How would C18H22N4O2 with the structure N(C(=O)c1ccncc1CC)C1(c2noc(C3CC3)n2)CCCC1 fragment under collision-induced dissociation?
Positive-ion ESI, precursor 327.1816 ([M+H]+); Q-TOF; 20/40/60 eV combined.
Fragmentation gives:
> picco 84.0817: 4
> picco 93.0579: 3
> picco 106.0660: 16
> picco 134.0607: 29
> picco 151.0875: 8
> picco 172.1128: 7
> picco 189.1396: 19
> picco 217.1341: 21
> picco 327.1833: 100
